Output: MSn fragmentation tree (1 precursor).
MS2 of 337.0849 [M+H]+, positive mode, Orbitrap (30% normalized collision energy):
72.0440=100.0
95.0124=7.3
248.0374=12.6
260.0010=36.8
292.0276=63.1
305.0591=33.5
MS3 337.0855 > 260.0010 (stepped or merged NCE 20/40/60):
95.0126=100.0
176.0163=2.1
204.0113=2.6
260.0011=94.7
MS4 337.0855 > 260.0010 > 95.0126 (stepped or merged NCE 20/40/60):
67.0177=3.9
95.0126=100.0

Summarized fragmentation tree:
C15H17N2O5S+ -(C3H11NO)-> C12H6NO4S+ -(C7H3NO2S)-> C5H3O2+
- So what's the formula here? C15H16N2O5S
- Candidate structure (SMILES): COC(=O)c1c(NC(=O)c2ccco2)sc(C(=O)N(C)C)c1C
